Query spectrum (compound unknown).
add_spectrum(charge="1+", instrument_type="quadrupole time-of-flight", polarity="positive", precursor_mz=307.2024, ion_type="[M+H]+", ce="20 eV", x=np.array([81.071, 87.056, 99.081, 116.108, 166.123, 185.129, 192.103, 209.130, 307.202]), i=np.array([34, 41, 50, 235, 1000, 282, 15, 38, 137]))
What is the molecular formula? C17H26N2O3. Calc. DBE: 6. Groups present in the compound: urea, benzene ring. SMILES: Cc1cccc(C)c1OCCNC(=O)NC1CCOC(C)C1.
